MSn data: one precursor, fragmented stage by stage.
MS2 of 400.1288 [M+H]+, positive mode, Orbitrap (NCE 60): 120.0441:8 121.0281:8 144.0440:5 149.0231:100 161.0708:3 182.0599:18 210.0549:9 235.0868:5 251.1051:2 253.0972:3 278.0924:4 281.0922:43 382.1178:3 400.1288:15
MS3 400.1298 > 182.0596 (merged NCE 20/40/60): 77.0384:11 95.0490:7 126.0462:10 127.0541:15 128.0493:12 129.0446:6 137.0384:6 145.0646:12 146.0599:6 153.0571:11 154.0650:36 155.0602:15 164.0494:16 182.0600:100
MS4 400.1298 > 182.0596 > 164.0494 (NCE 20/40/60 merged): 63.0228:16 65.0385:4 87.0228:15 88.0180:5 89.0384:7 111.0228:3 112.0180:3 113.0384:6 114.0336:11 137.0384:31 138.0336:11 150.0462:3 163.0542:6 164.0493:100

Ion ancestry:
C23H18N3O4+ -(C11H10N2O3)-> C12H8NO+ -(H2O)-> C12H6N+
1. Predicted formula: C23H17N3O4
2. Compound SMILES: Cc1nc2ccccc2c(=O)n1-c1cccc(NC(=O)c2ccc3c(c2)OCO3)c1
